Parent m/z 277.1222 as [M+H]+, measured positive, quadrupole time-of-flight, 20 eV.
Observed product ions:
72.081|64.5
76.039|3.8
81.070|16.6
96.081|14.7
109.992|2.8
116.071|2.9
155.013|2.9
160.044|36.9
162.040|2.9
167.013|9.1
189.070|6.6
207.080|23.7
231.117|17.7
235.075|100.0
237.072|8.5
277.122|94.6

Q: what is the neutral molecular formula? C11H20N2O4S
Which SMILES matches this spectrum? CC(C)N(CC(=O)O)S(=O)(=O)N1CC2CCC1C2
